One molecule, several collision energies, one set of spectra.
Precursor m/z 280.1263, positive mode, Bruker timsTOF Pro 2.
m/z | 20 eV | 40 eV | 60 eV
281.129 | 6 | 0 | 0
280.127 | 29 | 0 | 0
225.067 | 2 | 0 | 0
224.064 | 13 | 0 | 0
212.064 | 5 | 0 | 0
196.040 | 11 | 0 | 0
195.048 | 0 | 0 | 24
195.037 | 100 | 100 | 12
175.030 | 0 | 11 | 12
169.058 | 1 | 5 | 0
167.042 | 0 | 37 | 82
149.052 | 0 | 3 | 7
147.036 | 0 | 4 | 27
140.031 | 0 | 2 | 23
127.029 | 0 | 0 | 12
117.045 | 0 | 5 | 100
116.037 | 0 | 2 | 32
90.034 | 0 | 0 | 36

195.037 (C9H5F2N2O+) rules the low-energy spectrum, and 117.045 (C7H5N2+) rules the high-energy one.
Q: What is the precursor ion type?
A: [M+H]+
Q: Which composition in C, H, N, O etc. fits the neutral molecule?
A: C14H15F2N3O
Q: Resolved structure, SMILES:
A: CCC1CCN1C(=O)c1ccc2[nH]c(C(F)F)nc2c1
